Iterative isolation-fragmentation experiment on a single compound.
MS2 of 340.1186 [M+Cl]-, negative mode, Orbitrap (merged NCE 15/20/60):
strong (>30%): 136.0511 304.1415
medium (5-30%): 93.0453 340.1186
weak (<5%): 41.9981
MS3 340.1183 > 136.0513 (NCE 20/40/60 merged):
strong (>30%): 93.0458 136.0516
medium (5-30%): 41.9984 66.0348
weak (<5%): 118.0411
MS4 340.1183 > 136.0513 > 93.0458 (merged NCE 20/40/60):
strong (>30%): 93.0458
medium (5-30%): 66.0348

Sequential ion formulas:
C14H19ClN5O3- -(C8H13ClN2O2)-> C6H6N3O- -(CHNO)-> C5H5N2-
Give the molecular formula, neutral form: C14H19N5O3
What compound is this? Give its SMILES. CCC(=O)N1CCC(NC(=O)Nc2ccc(C(N)=O)nc2)C1
